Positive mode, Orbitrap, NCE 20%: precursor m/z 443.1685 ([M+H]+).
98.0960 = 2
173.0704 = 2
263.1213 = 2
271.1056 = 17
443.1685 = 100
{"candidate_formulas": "C23H21F3N4O2 (-1.0 ppm), C17H31FN2O6S2 (+1.1 ppm), C13H30F3N4O5PS (-3.3 ppm), C26H23FN4S (-3.4 ppm); 113 CHNOPSFCl formulas within 5 ppm", "formula": "C23H21F3N4O2", "rdbe": "14", "smiles": "c1cc(C(=O)N2CCC(Cn3nc(-c4ccccc4)ccc3=O)CC2)cnc1C(F)(F)F"}
